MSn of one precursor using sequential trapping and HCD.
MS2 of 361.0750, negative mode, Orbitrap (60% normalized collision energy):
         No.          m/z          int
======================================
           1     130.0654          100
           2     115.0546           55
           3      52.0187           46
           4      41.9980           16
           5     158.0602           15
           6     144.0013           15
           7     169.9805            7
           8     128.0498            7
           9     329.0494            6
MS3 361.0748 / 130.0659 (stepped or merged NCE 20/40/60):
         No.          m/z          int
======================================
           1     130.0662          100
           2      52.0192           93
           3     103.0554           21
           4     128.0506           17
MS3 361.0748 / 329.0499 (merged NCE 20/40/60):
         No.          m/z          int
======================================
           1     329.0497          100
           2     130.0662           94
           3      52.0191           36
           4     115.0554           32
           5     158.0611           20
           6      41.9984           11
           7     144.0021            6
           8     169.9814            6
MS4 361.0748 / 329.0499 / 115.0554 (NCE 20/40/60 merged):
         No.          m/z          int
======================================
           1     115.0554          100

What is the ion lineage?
C18H15ClFN2O3-, minus C9H7ClFNO3 gives C9H8N-
C18H15ClFN2O3-, minus CH4O gives C17H11ClFN2O2-, minus C8H4ClFN2O2 gives C9H7-
How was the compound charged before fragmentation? [M-H]-
Empirical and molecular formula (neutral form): C18H16ClFN2O3
Candidate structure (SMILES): COC(=O)N1CCc2ccccc2C1C(=O)Nc1ccc(F)c(Cl)c1
